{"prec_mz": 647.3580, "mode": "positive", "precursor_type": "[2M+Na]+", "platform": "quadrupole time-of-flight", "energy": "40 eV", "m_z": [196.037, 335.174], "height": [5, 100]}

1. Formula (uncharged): C19H24N2O2
2. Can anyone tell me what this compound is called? [1-(isoquinoline-1-carbonyl)-2-(2-methylpropyl)pyrrolidin-2-yl]methanol
3. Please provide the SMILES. CC(C)CC1(CO)CCCN1C(=O)c1nccc2ccccc12
